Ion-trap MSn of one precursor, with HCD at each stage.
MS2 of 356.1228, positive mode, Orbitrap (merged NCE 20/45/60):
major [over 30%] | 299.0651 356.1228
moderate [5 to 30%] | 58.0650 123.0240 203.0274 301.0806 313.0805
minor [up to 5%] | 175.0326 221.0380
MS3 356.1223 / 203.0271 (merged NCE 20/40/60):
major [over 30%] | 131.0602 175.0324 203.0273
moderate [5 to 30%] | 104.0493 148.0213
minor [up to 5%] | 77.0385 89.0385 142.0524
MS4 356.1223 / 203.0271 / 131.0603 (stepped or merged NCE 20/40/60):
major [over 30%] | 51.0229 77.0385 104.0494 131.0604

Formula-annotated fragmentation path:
C19H19FN3OS+, minus C9H12FN gives C10H7N2OS+
1. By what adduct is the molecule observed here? [M+H]+
2. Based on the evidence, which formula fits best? C19H18FN3OS
3. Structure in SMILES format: CCN1CCc2nc3sc(C(=O)c4ccc(F)cc4)c(N)c3cc2C1
4. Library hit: (3-amino-6-ethyl-5,6,7,8-tetrahydrothieno[2,3-b][1,6]naphthyridin-2-yl)(4-fluorophenyl)methanone
